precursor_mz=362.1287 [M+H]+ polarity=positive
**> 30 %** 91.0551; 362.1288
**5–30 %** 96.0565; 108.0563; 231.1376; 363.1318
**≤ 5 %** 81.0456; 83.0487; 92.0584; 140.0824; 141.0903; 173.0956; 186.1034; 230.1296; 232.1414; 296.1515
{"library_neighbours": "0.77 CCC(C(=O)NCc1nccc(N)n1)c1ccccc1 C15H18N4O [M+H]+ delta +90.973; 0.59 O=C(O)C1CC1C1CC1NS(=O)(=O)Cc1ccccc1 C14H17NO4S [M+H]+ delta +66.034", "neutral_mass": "361.1209", "formula": "C16H19N5O3S", "rdbe": "10", "groups": "methoxy, sulfonamide, benzene ring, pyrazole", "smiles": "COCCn1ccc(NS(=O)(=O)c2cnn(Cc3ccccc3)c2)n1", "instrument": "Bruker timsTOF Pro 2", "collision_energy": "20/40/60 eV combined", "ccs": "185.4"}
